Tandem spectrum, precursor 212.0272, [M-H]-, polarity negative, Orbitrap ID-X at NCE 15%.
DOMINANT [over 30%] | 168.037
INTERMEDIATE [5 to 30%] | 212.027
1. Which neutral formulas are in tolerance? C8H5F2N3O2 (-2.4 ppm), C5H12ClN3O2S (+2.8 ppm), C11H4FN3O (+3.0 ppm); 5 CHNOPSFCl formulas within 5 ppm
2. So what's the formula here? C8H5F2N3O2
3. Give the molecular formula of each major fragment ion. 168.037 C7H4F2N3-
4. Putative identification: 3-(difluoromethyl)-[1,2,4]triazolo[4,3-a]pyridine-6-carboxylic acid
5. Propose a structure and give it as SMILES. O=C(O)c1ccc2nnc(C(F)F)n2c1
